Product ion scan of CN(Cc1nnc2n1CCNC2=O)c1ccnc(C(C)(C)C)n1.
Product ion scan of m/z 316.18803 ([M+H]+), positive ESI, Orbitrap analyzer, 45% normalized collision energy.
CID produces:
strong (>30%): 178.13425 [C10H16N3+] 205.14523
medium (5-30%): 150.10283 [C8H12N3+] 151.06169 [C6H7N4O+] 166.13419 [C9H16N3+] 316.18884 [C15H22N7O+]
weak (<5%): 137.10757 [C8H13N2+] 139.06172 [C5H7N4O+] 163.11075 190.12170 204.13745
